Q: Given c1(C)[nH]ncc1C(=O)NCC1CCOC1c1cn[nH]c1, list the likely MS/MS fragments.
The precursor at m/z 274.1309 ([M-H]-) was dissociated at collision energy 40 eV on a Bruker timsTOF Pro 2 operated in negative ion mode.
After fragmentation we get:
+++ >30% | 106.053	107.061	137.072
++ 5-30% | 81.046	119.058	119.061	136.052
+ <5% | 90.036
Collision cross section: 164.9
